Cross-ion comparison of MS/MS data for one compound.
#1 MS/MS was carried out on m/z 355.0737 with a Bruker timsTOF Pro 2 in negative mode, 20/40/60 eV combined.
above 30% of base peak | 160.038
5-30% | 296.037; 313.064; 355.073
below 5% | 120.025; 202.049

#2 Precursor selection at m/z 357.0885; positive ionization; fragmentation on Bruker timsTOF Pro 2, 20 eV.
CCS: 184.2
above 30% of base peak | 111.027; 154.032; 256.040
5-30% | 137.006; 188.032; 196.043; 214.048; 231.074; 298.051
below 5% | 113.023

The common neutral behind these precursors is 356.0810 from 355.0737 as [M-H]-; 356.0812 from 357.0885 as [M+H]+.
Molecular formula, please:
C16H15F3N2O2S
Label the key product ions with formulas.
from the [M-H]- precursor, 313.064 C14H12F3N2OS-; 296.037 C14H9F3NOS-; 160.038 C7H5F3N-; 120.025 C7H3FN-
SMILES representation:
CC(=O)NC(CC(=O)Nc1cccc(C(F)(F)F)c1)c1cccs1
